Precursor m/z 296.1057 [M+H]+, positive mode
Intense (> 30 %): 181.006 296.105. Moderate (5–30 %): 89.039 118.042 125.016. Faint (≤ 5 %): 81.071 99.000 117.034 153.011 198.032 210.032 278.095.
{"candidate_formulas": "C15H18ClNO3 (+3.1 ppm), C10H18ClF4NO2 (+7.5 ppm), C8H14F5N3O3 (+9.8 ppm); 36 CHNOPSFCl formulas within 10 ppm", "formula": "C15H18ClNO3", "diagnostic_ions": "125.016 = chlorobenzyl", "smiles": "CC1(C)C(O)CCN1C(=O)c1cc(Cl)cc2c1OCC2", "instrument": "Bruker timsTOF Pro 2", "collision_energy": "stepped 20/40/60 eV", "ccs": "168.8"}
